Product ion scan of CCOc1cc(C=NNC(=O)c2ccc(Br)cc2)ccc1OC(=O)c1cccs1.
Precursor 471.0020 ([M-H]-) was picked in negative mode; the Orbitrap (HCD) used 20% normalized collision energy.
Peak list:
**+++ (>30%)** 471.0018 [C21H16BrN2O4S-]
**++ (5-30%)** 94.9801 197.9548 332.0054
